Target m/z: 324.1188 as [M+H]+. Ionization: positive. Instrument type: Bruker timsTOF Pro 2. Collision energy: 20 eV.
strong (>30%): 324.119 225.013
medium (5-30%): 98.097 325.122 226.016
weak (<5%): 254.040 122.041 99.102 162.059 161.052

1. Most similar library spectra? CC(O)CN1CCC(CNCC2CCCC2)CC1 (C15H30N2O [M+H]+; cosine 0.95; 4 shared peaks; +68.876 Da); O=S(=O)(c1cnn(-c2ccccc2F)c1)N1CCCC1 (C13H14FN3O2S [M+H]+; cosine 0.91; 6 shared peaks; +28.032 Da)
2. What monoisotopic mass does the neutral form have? 323.1104
3. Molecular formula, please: C15H18FN3O2S
4. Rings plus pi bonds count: 8
5. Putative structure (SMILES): CCC1CCN(S(=O)(=O)c2cnn(-c3ccccc3F)c2)C1
